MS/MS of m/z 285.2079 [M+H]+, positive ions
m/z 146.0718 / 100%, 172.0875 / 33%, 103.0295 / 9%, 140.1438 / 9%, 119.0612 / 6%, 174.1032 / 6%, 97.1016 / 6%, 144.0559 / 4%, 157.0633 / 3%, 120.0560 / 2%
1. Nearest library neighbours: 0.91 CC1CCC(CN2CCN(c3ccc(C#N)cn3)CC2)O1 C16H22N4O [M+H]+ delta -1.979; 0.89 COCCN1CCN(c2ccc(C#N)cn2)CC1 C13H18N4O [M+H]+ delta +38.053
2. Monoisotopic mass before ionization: 284.2001
3. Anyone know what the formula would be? C17H24N4
4. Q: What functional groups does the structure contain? tertiary amine; nitrile; pyridine; piperazine
5. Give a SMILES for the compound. N#Cc1ccnc(N2CCN(CC3CCCCC3)CC2)c1
6. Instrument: Bruker timsTOF Pro 2
7. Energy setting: 40 eV
8. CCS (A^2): 178.7
